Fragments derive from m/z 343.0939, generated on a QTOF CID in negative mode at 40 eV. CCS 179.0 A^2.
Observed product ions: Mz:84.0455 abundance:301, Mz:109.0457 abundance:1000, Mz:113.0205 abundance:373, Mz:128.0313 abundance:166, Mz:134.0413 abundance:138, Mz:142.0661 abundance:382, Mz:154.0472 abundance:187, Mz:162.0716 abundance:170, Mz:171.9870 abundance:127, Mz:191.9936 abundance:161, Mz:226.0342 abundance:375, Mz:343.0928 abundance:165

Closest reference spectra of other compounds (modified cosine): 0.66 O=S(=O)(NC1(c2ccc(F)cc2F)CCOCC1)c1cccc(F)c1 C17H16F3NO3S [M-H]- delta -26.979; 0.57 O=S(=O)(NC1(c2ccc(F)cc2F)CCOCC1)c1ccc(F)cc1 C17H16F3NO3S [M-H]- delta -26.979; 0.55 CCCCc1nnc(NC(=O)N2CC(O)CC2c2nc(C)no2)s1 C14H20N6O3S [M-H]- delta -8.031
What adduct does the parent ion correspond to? [M-H]-
Which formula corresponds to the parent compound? C15H18F2N2O3S
Precursor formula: C15H17F2N2O3S-
What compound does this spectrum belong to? N-(1-cyclopropanecarbonylpiperidin-4-yl)-2,3-difluorobenzene-1-sulfonamide
Give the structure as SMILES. O=C(C1CC1)N1CCC(NS(=O)(=O)c2cccc(F)c2F)CC1
